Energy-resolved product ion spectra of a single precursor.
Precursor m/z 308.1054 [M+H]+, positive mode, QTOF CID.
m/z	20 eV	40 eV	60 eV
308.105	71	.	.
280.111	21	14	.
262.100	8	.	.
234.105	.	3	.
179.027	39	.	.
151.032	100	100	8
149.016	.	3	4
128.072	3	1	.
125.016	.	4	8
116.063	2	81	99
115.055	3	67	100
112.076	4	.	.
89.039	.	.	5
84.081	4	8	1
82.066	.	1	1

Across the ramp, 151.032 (C9H8Cl+) is the base peak at the low end and 115.055 (C9H7+) at the high end.
Annotate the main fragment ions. 280.111 C15H19ClNO2+; 179.027 C10H8ClO+; 151.032 C9H8Cl+; 116.063 C9H8+; 115.055 C9H7+
Formula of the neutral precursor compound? C16H18ClNO3
Structure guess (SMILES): CC1(C(=O)O)CCN(C(=O)C2(c3ccc(Cl)cc3)CC2)C1
Compound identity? 1-[1-(4-chlorophenyl)cyclopropanecarbonyl]-3-methylpyrrolidine-3-carboxylic acid
